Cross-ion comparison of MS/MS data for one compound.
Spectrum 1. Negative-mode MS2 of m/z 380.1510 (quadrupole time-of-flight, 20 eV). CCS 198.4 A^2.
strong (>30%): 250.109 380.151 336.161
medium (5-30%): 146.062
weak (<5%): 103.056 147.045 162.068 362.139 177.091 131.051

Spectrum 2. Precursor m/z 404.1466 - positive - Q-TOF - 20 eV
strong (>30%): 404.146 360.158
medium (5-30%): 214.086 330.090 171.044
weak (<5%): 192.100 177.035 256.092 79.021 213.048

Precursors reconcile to 381.1583 from 380.1510 as [M-H]-, 381.1574 from 404.1466 as [M+Na]+.
formula: C22H23NO5
fragments: from the [M-H]- precursor, 336.161 C21H22NO3-, 250.109 C13H16NO4-, 147.045 C9H7O2-, 146.062 C9H8NO-, 103.056 C8H7-
smiles: COc1cc2c(cc1OC)C(CC(=O)O)N(C(=O)C1Cc3ccccc31)CC2
